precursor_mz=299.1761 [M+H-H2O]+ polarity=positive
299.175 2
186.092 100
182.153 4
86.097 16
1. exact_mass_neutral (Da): 316.1787
2. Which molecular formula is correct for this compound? C18H24N2O3
3. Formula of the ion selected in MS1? C18H23N2O2+
4. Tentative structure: CC(=O)N1CCCCC1C(=O)NCC1(O)Cc2ccccc2C1
5. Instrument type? Bruker timsTOF Pro 2
6. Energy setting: 20 eV
7. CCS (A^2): 174.3
